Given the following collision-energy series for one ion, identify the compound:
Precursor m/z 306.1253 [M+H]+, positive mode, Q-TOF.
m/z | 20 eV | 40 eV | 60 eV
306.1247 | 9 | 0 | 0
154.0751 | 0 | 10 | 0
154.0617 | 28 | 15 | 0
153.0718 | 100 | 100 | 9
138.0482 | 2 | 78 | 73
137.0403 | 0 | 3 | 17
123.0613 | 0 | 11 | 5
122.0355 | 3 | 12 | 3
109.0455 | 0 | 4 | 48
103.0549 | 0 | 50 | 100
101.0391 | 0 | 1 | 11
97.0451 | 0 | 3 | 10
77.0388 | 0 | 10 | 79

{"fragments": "153.0718 C9H10FO+; 137.0403 C8H6FO+; 123.0613 C8H8F+; 109.0455 C7H6F+; 101.0391 C8H5+; 77.0388 C6H5+", "formula": "C15H16FN3O3", "smiles": "COC(=O)c1ccc(NC(C)c2cc(F)ccc2OC)nn1"}
